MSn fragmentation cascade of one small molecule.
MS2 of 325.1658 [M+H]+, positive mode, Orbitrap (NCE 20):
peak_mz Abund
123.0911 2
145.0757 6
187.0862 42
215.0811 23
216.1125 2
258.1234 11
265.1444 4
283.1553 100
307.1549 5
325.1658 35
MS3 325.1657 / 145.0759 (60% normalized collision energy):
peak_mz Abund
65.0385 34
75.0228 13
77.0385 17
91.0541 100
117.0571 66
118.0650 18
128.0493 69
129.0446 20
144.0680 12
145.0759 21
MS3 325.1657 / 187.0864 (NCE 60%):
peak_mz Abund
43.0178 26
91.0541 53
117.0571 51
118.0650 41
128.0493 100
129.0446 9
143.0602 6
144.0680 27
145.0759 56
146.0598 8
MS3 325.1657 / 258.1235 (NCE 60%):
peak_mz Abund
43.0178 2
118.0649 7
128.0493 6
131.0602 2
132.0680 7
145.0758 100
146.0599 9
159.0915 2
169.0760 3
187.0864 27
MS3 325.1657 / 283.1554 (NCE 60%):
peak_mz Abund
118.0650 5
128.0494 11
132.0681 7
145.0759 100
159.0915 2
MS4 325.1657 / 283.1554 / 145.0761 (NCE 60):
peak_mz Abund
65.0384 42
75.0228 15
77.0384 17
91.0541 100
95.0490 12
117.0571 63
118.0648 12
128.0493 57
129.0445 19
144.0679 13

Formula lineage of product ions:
C18H21N4O2+, minus C9H12N2O2 gives C9H9N2+
C18H21N4O2+, minus C7H10N2O gives C11H11N2O+
C18H21N4O2+, minus C4H5N gives C14H16N3O2+
C18H21N4O2+, minus C2H2O gives C16H19N4O+, minus C7H10N2O gives C9H9N2+
Question: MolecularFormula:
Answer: C18H20N4O2
Question: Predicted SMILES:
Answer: CC(=O)Nc1cccc2c1ccn2CC(=O)NCCn1cccc1
